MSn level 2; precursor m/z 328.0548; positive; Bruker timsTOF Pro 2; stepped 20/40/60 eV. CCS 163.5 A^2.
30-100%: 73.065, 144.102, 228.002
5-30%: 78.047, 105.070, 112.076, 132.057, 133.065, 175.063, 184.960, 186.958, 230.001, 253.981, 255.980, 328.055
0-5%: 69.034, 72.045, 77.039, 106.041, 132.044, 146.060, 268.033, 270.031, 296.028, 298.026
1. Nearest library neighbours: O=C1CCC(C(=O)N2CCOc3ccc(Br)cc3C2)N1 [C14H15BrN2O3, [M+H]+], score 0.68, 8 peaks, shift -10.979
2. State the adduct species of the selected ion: [M+H]+
3. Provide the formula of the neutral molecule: C14H18BrNO3
4. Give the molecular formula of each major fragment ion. 228.002 C9H11BrNO+, 184.960 C7H6BrO+, 175.063 C10H9NO2+, 144.102 C7H14NO2+, 133.065 C9H9O+, 112.076 C6H10NO+, 105.070 C8H9+, 73.065 C4H9O+
5. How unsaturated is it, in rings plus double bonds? 6
6. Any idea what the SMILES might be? CCC(OC)C(=O)N1CCOc2ccc(Br)cc2C1
